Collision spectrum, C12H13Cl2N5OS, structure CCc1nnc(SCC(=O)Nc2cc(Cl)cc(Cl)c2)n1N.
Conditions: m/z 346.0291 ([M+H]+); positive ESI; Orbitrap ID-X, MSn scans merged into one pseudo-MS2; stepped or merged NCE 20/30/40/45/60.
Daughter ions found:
INTENSE (>30%): 346.0288, 185.0492, 157.0542, 83.0602, 56.0494. MODERATE (5-30%): 173.9871, 145.0541, 144.0462, 59.9902. FAINT (<5%): 167.0131, 57.0335, 44.9793.
